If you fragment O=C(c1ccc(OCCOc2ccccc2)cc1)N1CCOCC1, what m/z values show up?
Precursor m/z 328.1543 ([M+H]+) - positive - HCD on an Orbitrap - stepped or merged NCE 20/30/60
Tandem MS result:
30-100%: [241.0860 / 121.0282 / 328.1545]
5-30%: [121.0645 / 93.0696 / 95.0488 / 91.0539 / 103.0539]
0-5%: [70.0285 / 111.0438 / 114.0548]
